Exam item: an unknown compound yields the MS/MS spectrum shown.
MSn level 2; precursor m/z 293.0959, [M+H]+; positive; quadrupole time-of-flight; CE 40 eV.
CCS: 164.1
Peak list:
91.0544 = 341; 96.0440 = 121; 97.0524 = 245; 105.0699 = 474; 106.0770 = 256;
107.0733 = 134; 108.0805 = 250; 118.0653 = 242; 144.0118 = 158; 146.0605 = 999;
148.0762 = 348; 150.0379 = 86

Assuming [M+H]+, what neutral mass results? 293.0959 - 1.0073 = 292.0886 Da.
Taking C14H16N2O3S from the 48 candidates at 10 ppm (+1.6 ppm error, RDBE 8).
Interpretation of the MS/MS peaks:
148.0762 C9H10NO+, loss of C5H7NO2S
146.0605 C9H8NO+, loss of C5H9NO2S
144.0118 C5H6NO2S+, loss of C9H11NO
118.0653 C8H8N+, loss of C6H9NO3S
108.0805 C7H10N+, loss of C7H7NO3S
97.0524 C5H7NO+, loss of C9H10NO2S
91.0544 C7H7+, loss of C7H10N2O3S
Product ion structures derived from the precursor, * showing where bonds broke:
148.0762 *CC(=O)Nc1ccc(C)cc1
146.0605 *CC(=O)Nc1ccc(C)cc1
144.0118 *S(=O)Cc1cc(C)on1
108.0805 *Nc1ccc(C)cc1
Answer: C14H16N2O3S, Cc1ccc(NC(=O)CS(=O)Cc2cc(C)on2)cc1
